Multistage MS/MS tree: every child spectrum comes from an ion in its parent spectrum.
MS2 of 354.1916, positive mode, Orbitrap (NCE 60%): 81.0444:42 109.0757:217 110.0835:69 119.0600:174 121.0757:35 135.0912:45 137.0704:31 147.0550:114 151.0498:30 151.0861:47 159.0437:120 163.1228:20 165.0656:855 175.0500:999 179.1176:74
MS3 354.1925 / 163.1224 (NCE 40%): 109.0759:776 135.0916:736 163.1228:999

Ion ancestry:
C19H24N5O2+, minus C9H9N3O2 gives C10H15N2+
1. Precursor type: [M+H]+
2. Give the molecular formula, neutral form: C19H23N5O2
3. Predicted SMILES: CCn1cc(C2CCN(C(=O)c3ccc4[nH]c(=O)n(C)c4c3)CC2)cn1
